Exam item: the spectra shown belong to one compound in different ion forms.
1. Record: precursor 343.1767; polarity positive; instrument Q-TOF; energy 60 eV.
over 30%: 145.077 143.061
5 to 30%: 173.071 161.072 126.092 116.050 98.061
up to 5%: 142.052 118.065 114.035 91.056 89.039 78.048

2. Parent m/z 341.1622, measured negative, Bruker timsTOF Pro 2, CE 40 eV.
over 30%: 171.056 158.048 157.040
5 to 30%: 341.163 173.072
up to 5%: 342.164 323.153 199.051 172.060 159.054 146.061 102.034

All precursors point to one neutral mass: 342.1694 from 343.1767 as [M+H]+; 342.1695 from 341.1622 as [M-H]-.
Formula: C18H22N4O3
Fragments: from the [M-H]- precursor, 173.072 C10H9N2O-, 171.056 C10H7N2O-, 158.048 C9H6N2O-, 157.040 C9H5N2O-, 146.061 C9H8NO-
Smiles: N#Cc1c2c(cn(CC(=O)NCCCN3CCCC3=O)c1=O)CCC2
